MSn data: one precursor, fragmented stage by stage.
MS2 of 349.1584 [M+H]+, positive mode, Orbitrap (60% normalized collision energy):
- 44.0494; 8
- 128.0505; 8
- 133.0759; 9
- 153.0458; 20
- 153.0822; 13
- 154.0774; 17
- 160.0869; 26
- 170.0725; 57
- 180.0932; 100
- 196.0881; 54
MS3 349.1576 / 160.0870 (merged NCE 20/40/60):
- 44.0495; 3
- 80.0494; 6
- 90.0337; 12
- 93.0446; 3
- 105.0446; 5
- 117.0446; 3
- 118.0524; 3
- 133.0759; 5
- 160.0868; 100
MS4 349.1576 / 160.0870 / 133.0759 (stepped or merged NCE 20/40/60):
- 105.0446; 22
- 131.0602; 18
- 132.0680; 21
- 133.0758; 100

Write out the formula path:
C16H19F2N6O+, minus C7H9F2N3O gives C9H10N3+, minus CHN gives C8H9N2+
Question: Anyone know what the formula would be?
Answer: C16H18F2N6O
Question: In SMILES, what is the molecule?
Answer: Cc1nc(N2CCN(c3ncnc(C4CC4)c3F)CC2)[nH]c(=O)c1F
